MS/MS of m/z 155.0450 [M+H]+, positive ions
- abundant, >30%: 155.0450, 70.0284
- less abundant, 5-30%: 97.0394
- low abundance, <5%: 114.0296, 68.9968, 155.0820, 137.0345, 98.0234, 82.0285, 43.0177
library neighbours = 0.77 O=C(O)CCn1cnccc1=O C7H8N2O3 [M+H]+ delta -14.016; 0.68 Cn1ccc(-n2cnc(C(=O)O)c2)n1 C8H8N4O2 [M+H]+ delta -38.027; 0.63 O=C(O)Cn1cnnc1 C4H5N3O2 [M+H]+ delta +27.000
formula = C6H6N2O3
fragments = 97.0394 C4H5N2O+
rdbe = 5
smiles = O=C(O)Cn1cnccc1=O
instrument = Orbitrap ID-X
collision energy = NCE 20
